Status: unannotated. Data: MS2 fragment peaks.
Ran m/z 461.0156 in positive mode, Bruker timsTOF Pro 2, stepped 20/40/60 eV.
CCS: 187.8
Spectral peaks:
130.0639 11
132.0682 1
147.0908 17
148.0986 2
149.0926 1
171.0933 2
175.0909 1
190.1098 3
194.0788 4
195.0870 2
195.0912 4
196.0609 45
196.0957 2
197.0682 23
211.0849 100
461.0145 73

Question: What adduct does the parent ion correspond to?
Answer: [M+Na]+
Question: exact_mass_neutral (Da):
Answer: 438.0249
Question: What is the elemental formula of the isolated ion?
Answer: C18H19BrN2NaO4S+
Question: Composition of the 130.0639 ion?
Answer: C7H9NNa+
Question: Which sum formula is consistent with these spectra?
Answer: C18H19BrN2O4S
Question: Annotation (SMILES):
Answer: C1Cc2cccc(NC(C)=O)c2N(S(=O)(=O)c2ccc(OC)cc2Br)C1
